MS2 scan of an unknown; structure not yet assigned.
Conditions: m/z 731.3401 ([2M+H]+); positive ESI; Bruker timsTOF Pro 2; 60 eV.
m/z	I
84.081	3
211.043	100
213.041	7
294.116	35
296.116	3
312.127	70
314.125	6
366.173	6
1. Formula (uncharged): C19H27NO4S
2. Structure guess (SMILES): C(C)c1ccc(C(=O)N2CCC(OCC3CC3)CC2)cc1S(C)(=O)=O
